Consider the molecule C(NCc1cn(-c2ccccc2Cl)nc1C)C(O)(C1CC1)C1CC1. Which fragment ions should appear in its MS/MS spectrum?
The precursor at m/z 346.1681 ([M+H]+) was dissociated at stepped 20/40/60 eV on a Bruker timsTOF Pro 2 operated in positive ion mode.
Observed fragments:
205.054 ... 100 [C11H10ClN2+]
164.027 ... 10
169.077 ... 8 [C11H9N2+]
128.050 ... 8
111.000 ... 5 [C6H4Cl+]
129.058 ... 4
101.039 ... 4
138.012 ... 3
102.047 ... 2
Collision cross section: 186.5
